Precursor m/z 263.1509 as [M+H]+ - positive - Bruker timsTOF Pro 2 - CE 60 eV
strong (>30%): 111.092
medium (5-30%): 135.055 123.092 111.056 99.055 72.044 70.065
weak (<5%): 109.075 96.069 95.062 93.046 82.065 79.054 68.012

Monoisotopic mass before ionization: 262.1430
Precursor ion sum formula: C13H19N4O2+
What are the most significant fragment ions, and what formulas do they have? 135.055 C7H7N2O+, 123.092 C7H11N2+, 111.092 C6H11N2+, 111.056 C5H7N2O+, 99.055 C4H7N2O+
What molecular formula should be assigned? C13H18N4O2
Substructures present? amide, pyrazole
Structure, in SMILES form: Cc1cc(NC(=O)CCn2nc(C)c(C)c2C)no1
Exam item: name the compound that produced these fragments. N-(5-methyl-1,2-oxazol-3-yl)-3-(3,4,5-trimethyl-1H-pyrazol-1-yl)propanamide
